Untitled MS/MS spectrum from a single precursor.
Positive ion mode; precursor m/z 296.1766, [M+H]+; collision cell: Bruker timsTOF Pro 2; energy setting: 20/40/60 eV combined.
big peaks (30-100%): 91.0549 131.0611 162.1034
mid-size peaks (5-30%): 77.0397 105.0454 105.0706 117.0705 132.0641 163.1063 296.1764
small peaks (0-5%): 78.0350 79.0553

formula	C18H21N3O
smiles	CN(Cc1cn2ccccc2n1)C(CCO)c1ccccc1
